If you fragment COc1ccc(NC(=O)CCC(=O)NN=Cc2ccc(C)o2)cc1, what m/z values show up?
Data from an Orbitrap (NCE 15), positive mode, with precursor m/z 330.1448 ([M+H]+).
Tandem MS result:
125.071 22% C6H9N2O+
206.081 29% C11H12NO3+
207.077 100% C10H11N2O3+
